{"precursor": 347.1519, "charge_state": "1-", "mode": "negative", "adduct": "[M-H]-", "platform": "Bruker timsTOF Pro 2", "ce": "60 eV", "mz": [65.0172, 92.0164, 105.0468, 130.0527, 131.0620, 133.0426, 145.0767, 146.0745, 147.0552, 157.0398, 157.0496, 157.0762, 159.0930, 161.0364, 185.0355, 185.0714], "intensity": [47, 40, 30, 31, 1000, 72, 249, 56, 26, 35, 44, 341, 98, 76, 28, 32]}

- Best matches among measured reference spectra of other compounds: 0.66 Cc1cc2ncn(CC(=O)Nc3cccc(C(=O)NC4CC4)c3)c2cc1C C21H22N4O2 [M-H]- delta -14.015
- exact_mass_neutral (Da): 348.1586
- Candidate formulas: C13H25F4N2O2P (+0.6 ppm), C20H20N4O2 (+1.6 ppm), C15H26FN2O4P (-6.5 ppm), C12H27F2N2O5P (-9.7 ppm); 63 CHNOPSFCl formulas within 10 ppm
- What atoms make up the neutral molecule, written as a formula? C20H20N4O2
- Peak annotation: 185.0714 C11H9N2O-; 161.0364 C8H5N2O2-; 159.0930 C10H11N2-; 157.0762 C10H9N2-; 145.0767 C9H9N2-; 133.0426 C7H5N2O-; 105.0468 C6H5N2-
- Connectivity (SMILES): n1[nH]c(-c2ccco2)cc1C(=O)N1CCN(C2CC2)c2c(C)cccc21
